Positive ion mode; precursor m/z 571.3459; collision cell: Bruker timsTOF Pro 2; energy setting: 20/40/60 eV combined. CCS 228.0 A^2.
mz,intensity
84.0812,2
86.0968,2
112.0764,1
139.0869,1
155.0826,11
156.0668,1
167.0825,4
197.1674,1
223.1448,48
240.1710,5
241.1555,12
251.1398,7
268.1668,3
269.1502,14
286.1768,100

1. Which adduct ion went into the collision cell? [2M+H]+
2. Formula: C13H23N3O4
3. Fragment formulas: 286.1768 C13H24N3O4+; 269.1502 C13H21N2O4+; 223.1448 C12H19N2O2+
4. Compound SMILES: CC(C)CC(NC(=O)C1CCCN(C(N)=O)C1)C(=O)O
5. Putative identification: 2-[(1-carbamoylpiperidin-3-yl)formamido]-4-methylpentanoic acid
